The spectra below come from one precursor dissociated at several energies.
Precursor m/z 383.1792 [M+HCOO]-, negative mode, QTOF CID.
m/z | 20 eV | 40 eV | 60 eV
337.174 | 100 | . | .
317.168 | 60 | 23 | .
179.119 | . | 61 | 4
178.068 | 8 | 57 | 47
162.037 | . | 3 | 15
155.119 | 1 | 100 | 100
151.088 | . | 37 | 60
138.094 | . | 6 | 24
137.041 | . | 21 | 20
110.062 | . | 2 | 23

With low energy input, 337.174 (C18H23F2N2O2-) is the prominent product ion; with high energy input, 155.119 (C8H15N2O-) is.
FRAGMENTS	337.174 C18H23F2N2O2-, 317.168 C18H22FN2O2-, 179.119 C10H15N2O-, 178.068 C10H9FNO-, 162.037 C9H5FNO-, 155.119 C8H15N2O-, 151.088 C8H11N2O-, 110.062 C6H8NO-
FORMULA	C18H24F2N2O2
SMILES	CCNC(=O)C1(NC(=O)CC(C)c2ccc(F)cc2F)CCCC1
